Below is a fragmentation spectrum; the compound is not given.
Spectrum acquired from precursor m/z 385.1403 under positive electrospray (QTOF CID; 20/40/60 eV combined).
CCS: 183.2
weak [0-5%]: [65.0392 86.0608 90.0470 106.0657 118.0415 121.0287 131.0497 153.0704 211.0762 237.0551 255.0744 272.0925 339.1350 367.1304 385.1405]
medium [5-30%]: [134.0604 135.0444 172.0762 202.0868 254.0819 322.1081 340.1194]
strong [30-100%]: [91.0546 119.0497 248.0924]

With [M+H]+ as the ion type, we get M = 385.1403 - 1.0073 = 384.1330.
129 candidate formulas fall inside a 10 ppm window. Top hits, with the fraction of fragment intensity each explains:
C13H20N8O4S +0.5 ppm, 96%
C11H22FN6O6P +2.0 ppm, 95%
C20H20N2O6 +2.3 ppm, 99%
C18H22F2N2O3S +2.9 ppm, 93%
Of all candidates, C20H20N2O6 explains the product ions best (+2.3 ppm, RDBE 12).
Annotated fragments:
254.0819 C15H12NO3+, loss of C5H9NO3
248.0924 C13H14NO4+, loss of C7H7NO2
202.0868 C12H12NO2+, loss of C8H9NO4
172.0762 C11H10NO+, loss of C9H11NO5
134.0604 C8H8NO+, loss of C12H13NO5
119.0497 C8H7O+, loss of C12H14N2O5
91.0546 C7H7+, loss of C13H14N2O6; benzyl/tropylium
Structural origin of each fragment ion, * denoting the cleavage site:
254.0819 *C(=O)c1cccc(COc2ccccc2C(N)=O)c1
248.0924 *Cc1cccc(C(=O)N2CCOCC2C(=O)O)c1
202.0868 *Cc1cccc(C(=O)N2CCOCC2*)c1
119.0497 *Cc1cccc(C(*)=O)c1
Taken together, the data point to NC(=O)c1ccccc1OCc1cccc(C(=O)N2CCOCC2C(=O)O)c1 (C20H20N2O6).
